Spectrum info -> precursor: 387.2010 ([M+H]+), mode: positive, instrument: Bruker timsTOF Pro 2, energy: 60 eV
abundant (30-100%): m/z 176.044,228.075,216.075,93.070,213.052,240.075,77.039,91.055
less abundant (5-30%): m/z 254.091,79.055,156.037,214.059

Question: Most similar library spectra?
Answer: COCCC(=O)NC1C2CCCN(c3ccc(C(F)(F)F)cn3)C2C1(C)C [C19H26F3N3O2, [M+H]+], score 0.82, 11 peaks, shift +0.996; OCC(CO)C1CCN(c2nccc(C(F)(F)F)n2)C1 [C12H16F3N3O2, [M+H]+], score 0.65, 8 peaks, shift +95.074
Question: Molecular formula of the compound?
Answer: C18H25F3N4O2
Question: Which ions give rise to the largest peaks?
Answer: 254.091 C12H11F3N3+; 240.075 C11H9F3N3+; 228.075 C10H9F3N3+; 216.075 C9H9F3N3+; 214.059 C9H7F3N3+; 176.044 C6H5F3N3+; 93.070 C7H9+
Question: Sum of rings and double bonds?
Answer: 7
Question: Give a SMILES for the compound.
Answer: C(F)(F)(F)c1ccnc(N2CCCC3C(NC(=O)CCOC)C(C)(C)C32)n1
